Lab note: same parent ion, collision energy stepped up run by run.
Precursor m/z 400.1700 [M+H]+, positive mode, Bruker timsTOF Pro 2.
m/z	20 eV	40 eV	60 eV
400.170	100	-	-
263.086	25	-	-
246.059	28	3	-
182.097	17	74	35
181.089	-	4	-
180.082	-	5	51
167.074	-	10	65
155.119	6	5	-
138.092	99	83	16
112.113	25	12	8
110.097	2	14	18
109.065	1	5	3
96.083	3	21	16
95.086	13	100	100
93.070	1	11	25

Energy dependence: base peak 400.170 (C21H26N3O3S+) at low CE -> 95.086 (C7H11+) at high CE.
Q: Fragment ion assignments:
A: 246.059 C13H12NO2S+; 138.092 C8H12NO+; 112.113 C7H14N+; 110.097 C7H12N+; 96.083 C6H10N+; 95.086 C7H11+; 93.070 C7H9+
Q: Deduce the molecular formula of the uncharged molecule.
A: C21H25N3O3S
Q: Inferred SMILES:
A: c1cccc(S(=O)(=O)Nc2ccccc2CNC(=O)N2CCCC23CCC3)c1
Q: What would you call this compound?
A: N-[(2-benzenesulfonamidophenyl)methyl]-5-azaspiro[3.4]octane-5-carboxamide
